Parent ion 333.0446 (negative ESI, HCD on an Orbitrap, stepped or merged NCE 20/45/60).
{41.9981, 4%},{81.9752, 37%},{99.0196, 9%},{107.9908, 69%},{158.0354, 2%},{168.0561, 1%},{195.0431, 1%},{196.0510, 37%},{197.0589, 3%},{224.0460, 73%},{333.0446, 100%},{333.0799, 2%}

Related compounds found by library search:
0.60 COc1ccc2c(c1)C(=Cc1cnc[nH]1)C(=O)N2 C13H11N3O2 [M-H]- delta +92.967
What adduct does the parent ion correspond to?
[M-H]-
What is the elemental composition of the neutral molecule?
C17H10N4O2S
Q: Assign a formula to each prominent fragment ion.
224.0460 C12H6N3O2-, 197.0589 C11H7N3O-, 196.0510 C11H6N3O-, 107.9908 C5H2NS-, 41.9981 CNO-
Hydrogen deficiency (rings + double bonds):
15
Canonical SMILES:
N#Cc1ccsc1C(=O)Nc1ccc2nc(-c3ccco3)[nH]c2c1
